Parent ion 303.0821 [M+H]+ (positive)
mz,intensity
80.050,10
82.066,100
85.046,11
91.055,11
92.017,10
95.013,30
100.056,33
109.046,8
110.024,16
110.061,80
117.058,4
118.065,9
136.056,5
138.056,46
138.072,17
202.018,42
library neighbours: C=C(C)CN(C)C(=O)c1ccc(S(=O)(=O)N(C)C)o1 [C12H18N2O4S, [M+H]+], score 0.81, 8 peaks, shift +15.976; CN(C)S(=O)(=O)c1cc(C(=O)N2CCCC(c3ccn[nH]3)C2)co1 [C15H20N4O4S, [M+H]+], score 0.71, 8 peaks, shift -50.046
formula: C12H15FN2O4S
fragments: 202.018 C7H8NO4S+; 138.072 C8H9FN+; 136.056 C8H7FN+; 100.056 C5H7FN+; 95.013 C5H3O2+; 92.017 C2H6NOS+; 85.046 C5H6F+; 82.066 C5H8N+
smiles: N(C)(C)S(=O)(=O)c1ccc(C(=O)N2CCC=C(F)C2)o1
instrument: Bruker timsTOF Pro 2
collision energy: 40 eV
